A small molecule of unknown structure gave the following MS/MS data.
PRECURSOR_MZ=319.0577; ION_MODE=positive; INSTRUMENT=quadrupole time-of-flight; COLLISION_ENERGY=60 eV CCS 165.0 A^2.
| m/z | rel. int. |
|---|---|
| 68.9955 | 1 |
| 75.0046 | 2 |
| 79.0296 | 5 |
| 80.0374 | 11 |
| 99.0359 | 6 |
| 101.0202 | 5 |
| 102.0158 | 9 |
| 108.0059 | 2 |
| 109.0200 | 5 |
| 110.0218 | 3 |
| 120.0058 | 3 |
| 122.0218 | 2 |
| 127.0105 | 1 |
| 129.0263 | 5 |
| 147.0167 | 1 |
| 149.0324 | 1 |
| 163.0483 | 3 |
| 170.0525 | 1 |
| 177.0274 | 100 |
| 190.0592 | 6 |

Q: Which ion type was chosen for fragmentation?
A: [M+H]+
Q: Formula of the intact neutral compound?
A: C12H10ClF3N4O
Q: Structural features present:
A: amide, pyridine, pyrazole, trifluoromethyl, aryl chloride
Q: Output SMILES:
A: O=C(c1cc(C(F)(F)F)n(C)n1)N(C)c1ccc(Cl)cn1
